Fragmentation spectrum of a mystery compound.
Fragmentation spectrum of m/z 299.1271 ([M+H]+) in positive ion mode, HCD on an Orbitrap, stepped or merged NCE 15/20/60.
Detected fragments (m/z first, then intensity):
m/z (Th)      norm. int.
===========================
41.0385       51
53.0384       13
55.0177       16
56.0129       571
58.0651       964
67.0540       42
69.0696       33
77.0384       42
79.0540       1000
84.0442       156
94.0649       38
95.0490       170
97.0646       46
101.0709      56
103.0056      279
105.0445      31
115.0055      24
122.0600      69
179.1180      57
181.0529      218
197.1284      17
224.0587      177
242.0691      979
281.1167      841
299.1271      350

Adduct [M+H]+ -> M = 299.1271 - 1.0073 = 298.1198 Da
Elemental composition C13H19ClN4O2 (+0.6 ppm, RDBE 6), picked from 18 formulas within 5 ppm.
Diagnostic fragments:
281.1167 C13H18ClN4O+, loss of water (H2O)
242.0691 C10H13ClN3O2+, loss of C3H7N
79.0540 C6H7+, loss of C7H13ClN4O2
58.0651 C3H8N+, loss of C10H12ClN3O2
56.0129 C2H2NO+, loss of C11H18ClN3O
These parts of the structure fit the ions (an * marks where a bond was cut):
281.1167 *C1CC(Cn2cc(Cl)cn2)CC1NC(=O)N1CCC1
242.0691 *C(=O)NC1CC(Cn2cc(Cl)cn2)CC1O
58.0651 *N1CCC1
Best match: O=C(NC1CC(Cn2cc(Cl)cn2)CC1O)N1CCC1 [C13H19ClN4O2]
